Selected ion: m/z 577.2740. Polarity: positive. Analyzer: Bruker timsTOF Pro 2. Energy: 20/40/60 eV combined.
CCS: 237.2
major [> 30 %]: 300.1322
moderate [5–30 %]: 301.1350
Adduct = [2M+Na]+
Formula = C14H19N3O3
Fragments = 300.1322 C14H19N3NaO3+
